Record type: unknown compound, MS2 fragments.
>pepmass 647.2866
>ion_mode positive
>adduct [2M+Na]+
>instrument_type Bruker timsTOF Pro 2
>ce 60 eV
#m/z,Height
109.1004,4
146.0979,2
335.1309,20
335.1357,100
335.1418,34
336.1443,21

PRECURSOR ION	C36H40N4NaO6+
FORMULA	C18H20N2O3
GROUPS	amide, methoxy, benzene ring
NAME	2-(2,3-dimethylbenzamido)-5-methoxy-N-methylbenzamide
SMILES	CNC(=O)c1cc(OC)ccc1NC(=O)c1cccc(C)c1C
